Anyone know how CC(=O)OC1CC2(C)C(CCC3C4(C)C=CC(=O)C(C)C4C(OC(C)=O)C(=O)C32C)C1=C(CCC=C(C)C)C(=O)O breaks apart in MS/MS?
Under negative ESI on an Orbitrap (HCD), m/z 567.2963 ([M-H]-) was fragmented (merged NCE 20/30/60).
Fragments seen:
strong (>30%): 217.1228 [C14H17O2-] 59.0136 [C2H3O2-]
medium (5-30%): 567.2952 [C33H43O8-] 507.2729 [C31H39O6-] 403.2621 [C28H35O2-] 161.0606 [C10H9O2-] 135.0814 [C9H11O-] 121.0658 [C8H9O-]
